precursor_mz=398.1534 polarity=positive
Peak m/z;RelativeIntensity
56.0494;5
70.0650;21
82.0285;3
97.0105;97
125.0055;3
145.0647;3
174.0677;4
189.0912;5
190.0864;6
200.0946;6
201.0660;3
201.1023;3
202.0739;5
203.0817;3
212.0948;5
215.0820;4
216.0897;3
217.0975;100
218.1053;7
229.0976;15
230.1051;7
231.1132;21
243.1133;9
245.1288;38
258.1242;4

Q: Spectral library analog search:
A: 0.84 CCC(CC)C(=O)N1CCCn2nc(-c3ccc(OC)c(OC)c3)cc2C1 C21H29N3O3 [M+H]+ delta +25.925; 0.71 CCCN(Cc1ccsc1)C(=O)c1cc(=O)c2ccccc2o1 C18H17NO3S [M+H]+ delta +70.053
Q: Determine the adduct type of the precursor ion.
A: [M+H]+
Q: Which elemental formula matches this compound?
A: C21H23N3O3S
Q: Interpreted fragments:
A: 245.1288 C14H17N2O2+; 231.1132 C13H15N2O2+; 217.0975 C12H13N2O2+; 97.0105 C5H5S+; 70.0650 C4H8N+
Q: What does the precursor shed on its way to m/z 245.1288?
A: C7H7NOS
Q: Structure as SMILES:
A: COc1ccc(-c2cc3n(n2)CCCN(C(=O)Cc2cccs2)C3)cc1OC
Q: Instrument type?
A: Orbitrap ID-X
Q: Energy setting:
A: NCE 60%
